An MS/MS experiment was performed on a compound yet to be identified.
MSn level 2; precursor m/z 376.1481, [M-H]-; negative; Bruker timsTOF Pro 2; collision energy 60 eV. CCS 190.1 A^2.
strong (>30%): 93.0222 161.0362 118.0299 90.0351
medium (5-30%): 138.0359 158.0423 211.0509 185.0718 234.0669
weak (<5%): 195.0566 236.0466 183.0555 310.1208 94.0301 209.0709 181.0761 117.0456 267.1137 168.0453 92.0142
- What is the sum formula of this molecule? C19H21F2N3O3
- Proposed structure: CC(C)(C)NC(=O)c1ccccc1NC(=O)c1ccnc(OCC(F)F)c1
